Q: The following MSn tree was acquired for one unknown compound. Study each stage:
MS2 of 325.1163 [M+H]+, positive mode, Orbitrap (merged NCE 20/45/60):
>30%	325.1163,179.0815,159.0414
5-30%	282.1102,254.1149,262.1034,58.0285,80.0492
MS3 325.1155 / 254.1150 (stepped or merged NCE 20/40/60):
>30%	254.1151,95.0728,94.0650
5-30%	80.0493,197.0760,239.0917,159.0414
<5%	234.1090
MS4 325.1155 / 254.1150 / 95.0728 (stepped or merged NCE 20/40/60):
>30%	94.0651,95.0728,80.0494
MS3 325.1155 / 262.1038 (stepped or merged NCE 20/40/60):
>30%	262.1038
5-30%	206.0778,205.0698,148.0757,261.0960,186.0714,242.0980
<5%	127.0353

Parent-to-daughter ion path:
C16H16F3N2O2+, minus C2HNO2 gives C14H15F3N+, minus C8H6F3 gives C6H9N+
C16H16F3N2O2+, minus CH2FNO gives C15H14F2NO+
{"formula": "C16H15F3N2O2", "smiles": "CN1C(=O)NC(c2cccc(C(F)(F)F)c2)C2=C1CCCC2=O"}
